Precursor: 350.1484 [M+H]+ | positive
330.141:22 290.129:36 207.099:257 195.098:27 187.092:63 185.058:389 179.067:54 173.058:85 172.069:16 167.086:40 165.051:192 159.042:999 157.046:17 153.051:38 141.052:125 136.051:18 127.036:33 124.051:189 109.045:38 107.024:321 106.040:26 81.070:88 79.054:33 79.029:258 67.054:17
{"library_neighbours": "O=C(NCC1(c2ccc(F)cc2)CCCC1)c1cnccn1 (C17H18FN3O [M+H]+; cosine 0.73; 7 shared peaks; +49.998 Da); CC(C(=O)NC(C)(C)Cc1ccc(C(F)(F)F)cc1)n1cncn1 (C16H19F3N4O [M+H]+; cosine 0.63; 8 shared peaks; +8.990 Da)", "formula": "C18H18F3N3O", "precursor_ion": "C18H19F3N3O+", "fragments": "185.058 C10H8F3+; 173.058 C9H8F3+; 165.051 C10H7F2+; 159.042 C8H6F3+; 124.051 C5H6N3O+; 107.024 C5H3N2O+; 81.070 C6H9+; 79.029 C4H3N2+", "smiles": "O=C(NCC1(c2cccc(C(F)(F)F)c2)CCCC1)c1cnccn1", "instrument": "Bruker timsTOF Pro 2", "collision_energy": "40 eV", "ccs": "175.7"}
